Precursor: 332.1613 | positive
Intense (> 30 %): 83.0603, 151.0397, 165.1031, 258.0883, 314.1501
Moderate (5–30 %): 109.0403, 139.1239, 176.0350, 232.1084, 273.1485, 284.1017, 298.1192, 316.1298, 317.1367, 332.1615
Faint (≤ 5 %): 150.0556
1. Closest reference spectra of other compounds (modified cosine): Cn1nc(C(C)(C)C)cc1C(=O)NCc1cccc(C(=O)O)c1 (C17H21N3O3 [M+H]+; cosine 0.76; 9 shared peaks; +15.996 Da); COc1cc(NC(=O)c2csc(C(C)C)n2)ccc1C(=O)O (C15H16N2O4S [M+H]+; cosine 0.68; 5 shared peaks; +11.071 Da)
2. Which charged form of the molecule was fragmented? [M+H]+
3. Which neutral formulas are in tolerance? C17H27ClFNS (+1.0 ppm), C17H21N3O4 (+2.5 ppm), C10H18FN9O3 (+7.1 ppm), C22H21NO2 (-9.7 ppm); 44 CHNOPSFCl formulas within 10 ppm
4. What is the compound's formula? C17H21N3O4
5. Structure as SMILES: O=C(Nc1ccc(C(=O)O)c(OC)c1)c1cc(C(C)(C)C)nn1C
6. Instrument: Bruker timsTOF Pro 2
7. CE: 40 eV
8. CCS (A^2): 191.1
